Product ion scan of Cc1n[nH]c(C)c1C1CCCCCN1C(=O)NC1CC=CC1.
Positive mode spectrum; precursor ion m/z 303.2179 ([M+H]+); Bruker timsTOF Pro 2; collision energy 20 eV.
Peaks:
98.0973|100%[C6H12N+]  194.1659|13%[C11H20N3+]  207.1500|11%[C12H19N2O+]  220.1451|6%[C12H18N3O+]  303.2186|79%[C17H27N4O+]
CCS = 179.6
